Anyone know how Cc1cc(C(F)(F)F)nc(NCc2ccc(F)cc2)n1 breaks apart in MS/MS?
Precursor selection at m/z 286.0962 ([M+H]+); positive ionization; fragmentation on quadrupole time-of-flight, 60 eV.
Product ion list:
strong (>30%): 109.045 83.030
weak (<5%): 89.039
CCS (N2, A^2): 156.9
